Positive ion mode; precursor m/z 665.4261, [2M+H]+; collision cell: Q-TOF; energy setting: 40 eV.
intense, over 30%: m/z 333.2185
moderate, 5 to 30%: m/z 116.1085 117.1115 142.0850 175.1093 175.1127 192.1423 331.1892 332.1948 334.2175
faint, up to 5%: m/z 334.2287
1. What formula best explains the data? C19H28N2O3
2. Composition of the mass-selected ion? C38H57N4O6+
3. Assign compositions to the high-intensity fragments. 333.2185 C19H29N2O3+; 175.1127 C12H15O+; 142.0850 C7H12NO2+; 116.1085 C6H14NO+
4. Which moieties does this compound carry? alcohol, methoxy, urea, benzene ring, piperidine
5. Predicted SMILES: COc1ccc2c(c1)CCCC2CNC(=O)N1CCCC(CO)C1
